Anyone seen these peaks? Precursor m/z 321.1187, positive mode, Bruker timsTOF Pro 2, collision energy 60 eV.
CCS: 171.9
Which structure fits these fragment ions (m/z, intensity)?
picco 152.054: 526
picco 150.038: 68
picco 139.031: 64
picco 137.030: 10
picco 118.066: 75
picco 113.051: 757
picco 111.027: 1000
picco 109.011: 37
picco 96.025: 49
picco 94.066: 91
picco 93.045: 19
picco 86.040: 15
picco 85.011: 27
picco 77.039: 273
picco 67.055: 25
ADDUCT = [M+H]+
FORMULA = C15H17FN4OS
SMILES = Cc1nc2c(s1)C(N(C)C(=O)Nc1ccncc1F)CCC2
